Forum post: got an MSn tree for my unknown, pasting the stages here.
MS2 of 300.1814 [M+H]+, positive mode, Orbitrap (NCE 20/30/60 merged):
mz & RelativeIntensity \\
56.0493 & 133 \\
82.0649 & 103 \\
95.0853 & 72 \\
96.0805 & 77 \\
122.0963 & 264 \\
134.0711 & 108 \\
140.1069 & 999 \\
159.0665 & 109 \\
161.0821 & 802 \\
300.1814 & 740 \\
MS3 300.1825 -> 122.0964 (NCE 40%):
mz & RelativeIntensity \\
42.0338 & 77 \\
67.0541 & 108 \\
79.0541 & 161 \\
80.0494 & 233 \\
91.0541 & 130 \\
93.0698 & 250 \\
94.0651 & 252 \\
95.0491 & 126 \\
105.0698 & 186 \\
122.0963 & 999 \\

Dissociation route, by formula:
C16H22N5O+ -(C8H10N4O)-> C8H12N+
Which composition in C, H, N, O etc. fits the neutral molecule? C16H21N5O
Which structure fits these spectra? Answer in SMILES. O=C(CCC1CCNCC1)Nc1ccc(-c2ncn[nH]2)cc1
State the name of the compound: 3-(piperidin-4-yl)-N-[4-(4H-1,2,4-triazol-3-yl)phenyl]propanamide
